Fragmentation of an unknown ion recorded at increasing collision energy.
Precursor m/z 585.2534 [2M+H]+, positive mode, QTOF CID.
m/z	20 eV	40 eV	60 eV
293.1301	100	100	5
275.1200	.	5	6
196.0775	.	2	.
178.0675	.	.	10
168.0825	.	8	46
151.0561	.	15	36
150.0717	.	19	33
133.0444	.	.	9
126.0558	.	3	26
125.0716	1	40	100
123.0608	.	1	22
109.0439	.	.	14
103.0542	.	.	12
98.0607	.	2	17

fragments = 293.1301 C15H18FN2O3+, 150.0717 C9H9FN+, 123.0608 C8H8F+, 109.0439 C7H6F+, 103.0542 C8H7+, 98.0607 C5H8NO+
formula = C15H17FN2O3
smiles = O=C1CC(C(=O)NC2(c3ccccc3F)COC2)CCN1
